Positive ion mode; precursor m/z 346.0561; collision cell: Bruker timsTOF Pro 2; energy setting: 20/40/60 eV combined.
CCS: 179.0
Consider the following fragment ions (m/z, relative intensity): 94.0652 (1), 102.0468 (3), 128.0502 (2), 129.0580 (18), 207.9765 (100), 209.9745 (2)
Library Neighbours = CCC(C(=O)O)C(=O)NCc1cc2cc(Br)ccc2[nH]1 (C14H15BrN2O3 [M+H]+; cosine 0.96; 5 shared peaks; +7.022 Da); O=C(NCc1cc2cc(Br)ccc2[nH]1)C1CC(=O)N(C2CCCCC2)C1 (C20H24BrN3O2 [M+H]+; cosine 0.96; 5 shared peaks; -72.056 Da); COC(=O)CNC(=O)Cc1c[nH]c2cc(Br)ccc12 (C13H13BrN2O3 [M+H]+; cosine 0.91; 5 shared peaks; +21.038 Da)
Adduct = [M+H]+
Formula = C16H16BrN3O
Fragments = 207.9765 C9H7BrN+, 129.0580 C9H7N+
Groups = amide, nitrile, benzene ring, indole, aryl bromide
Name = N-[(5-bromo-1H-indol-2-yl)methyl]-1-cyanocyclopentane-1-carboxamide
Smiles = c1cc(Br)cc2cc(CNC(=O)C3(C#N)CCCC3)[nH]c12
